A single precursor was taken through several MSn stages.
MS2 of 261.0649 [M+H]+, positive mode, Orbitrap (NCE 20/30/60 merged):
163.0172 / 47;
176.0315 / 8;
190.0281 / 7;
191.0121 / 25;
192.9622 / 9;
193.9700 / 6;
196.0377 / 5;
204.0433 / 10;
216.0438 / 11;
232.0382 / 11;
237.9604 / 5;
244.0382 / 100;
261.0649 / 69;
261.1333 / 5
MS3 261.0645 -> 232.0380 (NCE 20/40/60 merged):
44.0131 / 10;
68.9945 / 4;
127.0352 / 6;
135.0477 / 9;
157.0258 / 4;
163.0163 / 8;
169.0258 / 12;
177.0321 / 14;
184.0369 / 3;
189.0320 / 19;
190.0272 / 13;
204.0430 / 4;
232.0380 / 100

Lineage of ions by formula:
C11H9F4N2O+ -(CH3N)-> C10H6F4NO+
Empirical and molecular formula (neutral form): C11H8F4N2O. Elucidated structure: NCc1cc(-c2ccc(F)c(C(F)(F)F)c2)no1.
